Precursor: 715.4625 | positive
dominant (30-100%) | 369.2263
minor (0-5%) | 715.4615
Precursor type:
[2M+Na]+
Q: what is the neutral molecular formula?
C19H30N4O2
Which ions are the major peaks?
369.2263 C19H30N4NaO2+
Instrument:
Bruker timsTOF Pro 2
Energy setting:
20 eV
Collision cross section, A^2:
271.5
